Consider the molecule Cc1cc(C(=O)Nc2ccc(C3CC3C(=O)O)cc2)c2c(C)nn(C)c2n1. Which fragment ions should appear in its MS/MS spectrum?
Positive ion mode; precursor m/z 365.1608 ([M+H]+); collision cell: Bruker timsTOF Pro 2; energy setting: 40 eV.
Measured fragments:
160.0875 100 [C9H10N3+]
161.0938 55
188.0824 47 [C10H10N3O+]
162.1012 16 [C9H12N3+]
365.1602 11 [C20H21N4O3+]
178.0973 8
321.1709 8 [C19H21N4O+]
146.0717 8 [C8H8N3+]
347.1510 7 [C20H19N4O2+]
337.1673 3 [C19H21N4O2+]
145.0632 3 [C10H9O+]
Ion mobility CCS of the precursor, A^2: 269.7
